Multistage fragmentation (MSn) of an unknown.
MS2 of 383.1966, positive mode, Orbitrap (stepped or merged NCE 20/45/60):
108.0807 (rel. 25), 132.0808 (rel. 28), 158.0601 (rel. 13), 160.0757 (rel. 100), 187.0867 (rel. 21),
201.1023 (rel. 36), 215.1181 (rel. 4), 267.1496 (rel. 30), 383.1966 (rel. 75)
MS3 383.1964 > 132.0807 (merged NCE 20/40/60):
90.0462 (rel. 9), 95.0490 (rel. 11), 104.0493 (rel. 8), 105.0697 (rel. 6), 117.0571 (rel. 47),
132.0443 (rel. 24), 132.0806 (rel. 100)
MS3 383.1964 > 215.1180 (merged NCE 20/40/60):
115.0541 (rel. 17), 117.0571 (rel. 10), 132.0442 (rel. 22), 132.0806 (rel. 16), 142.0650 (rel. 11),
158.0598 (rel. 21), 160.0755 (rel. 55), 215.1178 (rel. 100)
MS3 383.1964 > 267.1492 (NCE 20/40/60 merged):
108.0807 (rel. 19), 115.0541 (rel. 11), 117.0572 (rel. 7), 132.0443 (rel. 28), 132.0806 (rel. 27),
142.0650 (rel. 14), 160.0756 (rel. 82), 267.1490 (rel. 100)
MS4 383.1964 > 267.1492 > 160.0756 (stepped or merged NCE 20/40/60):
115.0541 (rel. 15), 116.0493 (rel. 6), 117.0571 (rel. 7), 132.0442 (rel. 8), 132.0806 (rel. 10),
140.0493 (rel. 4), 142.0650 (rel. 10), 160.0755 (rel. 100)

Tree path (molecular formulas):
C22H27N2O4+ -(C13H17NO4)-> C9H10N+
C22H27N2O4+ -(C9H12O3)-> C13H15N2O+
C22H27N2O4+ -(C5H8O3)-> C17H19N2O+ -(C7H9N)-> C10H10NO+
ADDUCT: [M+H]+
FORMULA: C22H26N2O4
NP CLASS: Alkaloids > Tryptophan alkaloids
SMILES: C=CC1CN2CCC3(C(=O)Nc4ccccc43)C2CC1C(=COC)C(=O)OC
REPORTED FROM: Uncaria rhynchophylla, Uncaria sinensis, Mitragyna speciosa, Uncaria longiflora, among others
